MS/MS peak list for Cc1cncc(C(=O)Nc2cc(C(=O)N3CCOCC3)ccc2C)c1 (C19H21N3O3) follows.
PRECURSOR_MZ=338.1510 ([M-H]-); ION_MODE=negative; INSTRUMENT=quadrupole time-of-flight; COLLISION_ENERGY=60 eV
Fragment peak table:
strong (>30%): 92.051 [C6H6N-] 131.038 [C8H5NO-] 132.045 [C8H6NO-] 206.084
medium (5-30%): 171.057 [C10H7N2O-] 205.077 [C14H9N2-] 245.091 [C13H13N2O3-] 245.097
